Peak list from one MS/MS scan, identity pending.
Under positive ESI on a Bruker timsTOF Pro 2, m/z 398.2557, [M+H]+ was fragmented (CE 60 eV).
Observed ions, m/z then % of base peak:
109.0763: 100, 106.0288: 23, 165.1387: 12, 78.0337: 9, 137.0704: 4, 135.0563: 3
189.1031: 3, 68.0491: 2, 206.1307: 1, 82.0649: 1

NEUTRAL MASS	397.2478
FORMULA	C22H31N5O2
RDBE	10
SMILES	Cc1nn(CC(C)C)c(C)c1CC(=O)NC1CCN(C(=O)c2ccncc2)CC1
